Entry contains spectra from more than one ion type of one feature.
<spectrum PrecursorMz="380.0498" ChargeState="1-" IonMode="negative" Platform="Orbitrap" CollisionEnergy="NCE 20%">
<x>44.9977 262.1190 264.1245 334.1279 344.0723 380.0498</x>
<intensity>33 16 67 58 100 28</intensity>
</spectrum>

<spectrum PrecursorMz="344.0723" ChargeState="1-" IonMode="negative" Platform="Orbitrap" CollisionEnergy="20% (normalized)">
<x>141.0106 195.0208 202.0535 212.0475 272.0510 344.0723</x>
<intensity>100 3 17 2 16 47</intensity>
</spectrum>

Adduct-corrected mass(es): 345.0804 from 380.0498 as [M+Cl]-; 345.0796 from 344.0723 as [M-H]-.
Q: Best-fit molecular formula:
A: C15H20ClNO4S
Q: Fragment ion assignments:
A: from the [M-H]- precursor, 272.0510 C12H15ClNO2S-, 202.0535 C8H12NO3S-, 195.0208 C10H8ClO2-, 141.0106 C7H6ClO-
Q: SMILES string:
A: Cc1ccc(Cl)c(OC(C)C(=O)NC2CCS(=O)(=O)CC2)c1
